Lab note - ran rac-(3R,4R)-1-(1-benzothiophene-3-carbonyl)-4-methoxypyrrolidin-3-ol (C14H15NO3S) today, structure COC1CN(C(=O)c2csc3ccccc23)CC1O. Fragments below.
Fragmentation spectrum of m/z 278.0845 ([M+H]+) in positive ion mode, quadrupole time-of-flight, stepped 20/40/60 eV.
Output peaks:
89.039 23
133.011 23 C8H5S+
161.007 100 C9H5OS+
278.085 16 C14H16NO3S+
